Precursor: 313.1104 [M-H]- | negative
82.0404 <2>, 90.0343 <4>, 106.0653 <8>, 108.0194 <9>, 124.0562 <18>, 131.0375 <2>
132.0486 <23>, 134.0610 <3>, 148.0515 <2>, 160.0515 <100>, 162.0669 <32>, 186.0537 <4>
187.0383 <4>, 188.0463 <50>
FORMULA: C16H15FN4O2
SMILES: Cc1cc(F)ccc1NC(=O)Cc1c(C)[nH]c2ccnn2c1=O
INSTRUMENT: Bruker timsTOF Pro 2
COLLISION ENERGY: 40 eV
CCS: 181.8
